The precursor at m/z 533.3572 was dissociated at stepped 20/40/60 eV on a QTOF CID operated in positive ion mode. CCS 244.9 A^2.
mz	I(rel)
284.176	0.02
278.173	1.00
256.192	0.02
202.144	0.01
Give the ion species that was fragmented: [2M+Na]+. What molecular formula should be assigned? C14H25NO3. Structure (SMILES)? C1(COCC(=O)N2CCC(CO)(C(C)C)C2)CC1.
